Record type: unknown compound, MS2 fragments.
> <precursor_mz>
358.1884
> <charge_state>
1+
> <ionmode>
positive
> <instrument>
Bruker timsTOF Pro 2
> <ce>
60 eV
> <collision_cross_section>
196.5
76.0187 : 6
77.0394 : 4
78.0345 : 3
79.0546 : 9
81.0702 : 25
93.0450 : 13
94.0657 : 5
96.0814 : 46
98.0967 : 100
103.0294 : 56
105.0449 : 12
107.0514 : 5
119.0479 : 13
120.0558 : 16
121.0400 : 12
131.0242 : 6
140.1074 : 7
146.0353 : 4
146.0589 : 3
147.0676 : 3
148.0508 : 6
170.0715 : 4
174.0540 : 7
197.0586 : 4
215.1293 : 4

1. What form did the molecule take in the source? [M+H]+
2. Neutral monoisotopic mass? 357.1801
3. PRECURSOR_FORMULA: C18H24N5O3+
4. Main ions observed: 140.1074 C8H14NO+; 120.0558 C6H6N3+; 105.0449 C6H5N2+; 103.0294 C6H3N2+; 98.0967 C6H12N+; 96.0814 C6H10N+; 81.0702 C6H9+; 79.0546 C6H7+
5. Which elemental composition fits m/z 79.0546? C6H7+
6. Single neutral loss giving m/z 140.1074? C10H10N4O2
7. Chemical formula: C18H23N5O3
8. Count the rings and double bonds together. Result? 10
9. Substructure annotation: amide; pyridine
10. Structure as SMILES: CC(=O)NC(c1nc(-c2ccc(C(=O)N(C)C)nc2)no1)C1CCCC1
